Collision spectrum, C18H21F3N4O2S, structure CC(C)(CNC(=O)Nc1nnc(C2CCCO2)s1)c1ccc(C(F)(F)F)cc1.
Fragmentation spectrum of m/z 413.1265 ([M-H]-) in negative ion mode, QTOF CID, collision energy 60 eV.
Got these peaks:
- over 30%: 72.9867 170.0399
